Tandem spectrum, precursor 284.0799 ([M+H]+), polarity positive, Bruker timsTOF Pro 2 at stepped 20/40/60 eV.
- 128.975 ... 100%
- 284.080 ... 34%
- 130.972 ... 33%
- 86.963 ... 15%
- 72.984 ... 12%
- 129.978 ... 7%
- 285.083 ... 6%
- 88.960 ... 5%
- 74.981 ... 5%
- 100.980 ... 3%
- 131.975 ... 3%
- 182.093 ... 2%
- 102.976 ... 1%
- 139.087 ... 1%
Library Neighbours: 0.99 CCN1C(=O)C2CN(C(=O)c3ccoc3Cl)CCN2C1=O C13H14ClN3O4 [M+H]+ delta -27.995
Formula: C12H14ClN3O3
Smiles: CN1C(=O)NC2CN(C(=O)c3ccoc3Cl)CCC21
